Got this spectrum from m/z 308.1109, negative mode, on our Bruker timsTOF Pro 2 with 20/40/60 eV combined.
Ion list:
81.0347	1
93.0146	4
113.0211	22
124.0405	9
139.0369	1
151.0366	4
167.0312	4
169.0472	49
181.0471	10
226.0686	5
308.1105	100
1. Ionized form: [M-H]-
2. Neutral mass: 309.1176
3. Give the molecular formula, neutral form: C16H17F2NO3
4. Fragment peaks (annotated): 226.0686 C11H10F2NO2-; 181.0471 C10H7F2O-; 169.0472 C9H7F2O-; 124.0405 C6H6NO2-; 113.0211 C6H3F2-
5. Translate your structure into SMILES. Cc1ccoc1C(=O)NCC(CO)Cc1ccc(F)c(F)c1
